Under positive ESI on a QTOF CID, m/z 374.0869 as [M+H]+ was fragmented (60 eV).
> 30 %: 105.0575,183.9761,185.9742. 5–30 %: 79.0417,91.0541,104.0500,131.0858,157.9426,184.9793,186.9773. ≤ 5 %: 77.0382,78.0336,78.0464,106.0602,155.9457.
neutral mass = 373.0790
precursor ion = C18H21BrN3O+
diagnostic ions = 91.0541 = benzyl/tropylium; 77.0382 = phenyl
formula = C18H20BrN3O
rdbe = 10
groups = urea; benzene ring; pyridine; aryl bromide
smiles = CC(NC(=O)NC1(C)Cc2ccccc2C1)c1ccc(Br)cn1
name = 1-[1-(5-bromopyridin-2-yl)ethyl]-3-(2-methyl-2,3-dihydro-1H-inden-2-yl)urea
